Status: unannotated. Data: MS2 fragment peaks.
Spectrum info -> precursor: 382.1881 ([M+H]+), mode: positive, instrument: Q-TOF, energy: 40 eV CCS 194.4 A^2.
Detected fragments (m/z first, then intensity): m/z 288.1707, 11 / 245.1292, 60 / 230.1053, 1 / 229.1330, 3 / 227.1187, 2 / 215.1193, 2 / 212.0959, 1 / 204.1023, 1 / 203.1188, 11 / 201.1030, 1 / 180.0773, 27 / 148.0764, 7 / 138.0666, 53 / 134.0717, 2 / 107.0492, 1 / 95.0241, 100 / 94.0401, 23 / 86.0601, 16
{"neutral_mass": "381.1801", "precursor_ion": "C20H24N5O3+", "fragments": "245.1292 C14H17N2O2+, 180.0773 C8H10N3O2+, 138.0666 C6H8N3O+, 95.0241 C4H3N2O+, 94.0401 C4H4N3+", "formula": "C20H23N5O3", "rdbe": "12", "groups": "amide, methoxy, benzene ring, morpholine, pyrazole", "smiles": "COc1cccc(-n2nc(C)c(C3COCCN3C(=O)c3cc[nH]n3)c2C)c1"}
